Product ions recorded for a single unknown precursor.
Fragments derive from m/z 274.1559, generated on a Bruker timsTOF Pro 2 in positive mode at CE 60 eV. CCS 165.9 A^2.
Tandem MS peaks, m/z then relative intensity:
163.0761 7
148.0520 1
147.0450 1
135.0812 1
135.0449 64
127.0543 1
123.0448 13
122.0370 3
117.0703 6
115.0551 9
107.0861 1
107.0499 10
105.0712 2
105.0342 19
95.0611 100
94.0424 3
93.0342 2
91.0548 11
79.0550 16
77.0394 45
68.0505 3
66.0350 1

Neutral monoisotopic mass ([M+H]+): 274.1559 - 1.0073 = 273.1486 Da
Mass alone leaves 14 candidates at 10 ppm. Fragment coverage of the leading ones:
C8H19N9S +0.8 ppm, 94%
C15H19N3O2 +3.3 ppm, 100%
C10H20ClN7 +6.4 ppm, 95%
C8H16FN9O +8.9 ppm, 100%
Coverage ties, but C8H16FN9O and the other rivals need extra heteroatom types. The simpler C15H19N3O2 is right (+3.3 ppm; RDBE 8).
Explained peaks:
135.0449 C8H7O2+, loss of C7H13N3
123.0448 C7H7O2+, loss of C8H13N3
105.0342 C7H5O+, loss of C8H15N3O
95.0611 C5H7N2+, loss of C10H13NO2
91.0548 C7H7+, loss of C8H13N3O2; benzyl/tropylium
79.0550 C6H7+, loss of C9H13N3O2
77.0394 C6H5+, loss of C9H15N3O2; phenyl
Thus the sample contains [(3,4-dihydro-2H-1,5-benzodioxepin-6-yl)methyl][(3-methyl-1H-pyrazol-4-yl)methyl]amine (C15H19N3O2), drawn as Cc1n[nH]cc1CNCc1cccc2c1OCCCO2.
